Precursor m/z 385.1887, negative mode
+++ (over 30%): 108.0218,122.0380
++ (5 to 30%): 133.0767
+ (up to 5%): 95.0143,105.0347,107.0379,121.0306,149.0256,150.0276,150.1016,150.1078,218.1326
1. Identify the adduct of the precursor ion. [M-H]-
2. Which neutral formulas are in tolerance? C19H34Cl2F2O (+1.3 ppm), C20H26N4O4 (+1.5 ppm), C17H33ClF2N2OS (-2.7 ppm), C19H31ClN2O4 (-3.3 ppm), C12H31ClN8O2S (-5.0 ppm); 77 CHNOPSFCl formulas within 10 ppm
3. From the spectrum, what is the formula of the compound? C20H26N4O4
4. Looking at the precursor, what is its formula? C20H25N4O4-
5. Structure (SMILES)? CC(C)NC(=O)c1cnn2c1CC(CNC(=O)COc1ccc(O)cc1)CC2
6. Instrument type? Bruker timsTOF Pro 2
7. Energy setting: 60 eV
8. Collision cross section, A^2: 186.9
